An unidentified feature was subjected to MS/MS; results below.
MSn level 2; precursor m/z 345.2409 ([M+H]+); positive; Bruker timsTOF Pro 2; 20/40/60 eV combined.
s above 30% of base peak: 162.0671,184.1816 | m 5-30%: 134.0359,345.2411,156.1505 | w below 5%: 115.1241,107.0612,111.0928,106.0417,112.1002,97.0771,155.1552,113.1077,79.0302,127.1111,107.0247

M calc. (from [M+H]+): 345.2409 - 1.0073 = 344.2336 Da
How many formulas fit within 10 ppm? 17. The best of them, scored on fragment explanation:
C18H28N6O +3.4 ppm, 100%
C22H32O3 -4.4 ppm, 91%
C13H28F4N6 +7.2 ppm, 94%
The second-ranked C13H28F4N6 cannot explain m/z 107.0247, whereas C18H28N6O assigns it as C5H3N2O+.
Taking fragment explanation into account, C18H28N6O ranks highest (+3.4 ppm; RDBE 8).
Sub-formulas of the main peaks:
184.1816 C10H22N3+, loss of C8H7N3O
162.0671 C8H8N3O+, loss of C10H21N3
156.1505 C8H18N3+, loss of C10H11N3O
134.0359 C6H4N3O+, loss of C12H25N3
115.1241 C6H15N2+, loss of C12H14N4O
Cleavage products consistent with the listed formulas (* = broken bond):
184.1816 *N1CCC(N2CCN(CC)CC2)C1
162.0671 *C(=O)Nc1cnc(C2CC2)nc1
156.1505 *N1CCN(C2CCN(*)C2)CC1
115.1241 *N1CCN(CC)CC1
Candidate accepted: CCN1CCN(C2CCN(C(=O)Nc3cnc(C4CC4)nc3)C2)CC1, C18H28N6O.
